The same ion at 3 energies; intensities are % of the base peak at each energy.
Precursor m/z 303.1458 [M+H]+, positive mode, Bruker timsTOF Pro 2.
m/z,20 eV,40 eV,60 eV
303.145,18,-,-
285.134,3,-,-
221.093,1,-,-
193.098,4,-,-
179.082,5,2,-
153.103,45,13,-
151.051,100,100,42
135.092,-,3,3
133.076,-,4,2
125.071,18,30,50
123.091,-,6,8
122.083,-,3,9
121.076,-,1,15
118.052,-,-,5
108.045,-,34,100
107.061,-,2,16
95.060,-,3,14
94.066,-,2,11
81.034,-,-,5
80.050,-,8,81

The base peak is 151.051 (C7H7N2O2+) when the collision energy is low and 108.045 (C6H6NO+) when it is high.
Q: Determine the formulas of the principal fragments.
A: 153.103 C8H13N2O+; 151.051 C7H7N2O2+; 125.071 C6H9N2O+; 121.076 C7H9N2+; 108.045 C6H6NO+; 107.061 C6H7N2+; 95.060 C5H7N2+; 94.066 C6H8N+
Q: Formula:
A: C15H18N4O3
Q: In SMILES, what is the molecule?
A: c1cc(C2OCCC2C(=O)Nc2nc(C)ccc2O)n(C)n1
Q: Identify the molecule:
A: (2R,3R)-N-(3-hydroxy-6-methylpyridin-2-yl)-2-(1-methyl-1H-pyrazol-5-yl)oxolane-3-carboxamide
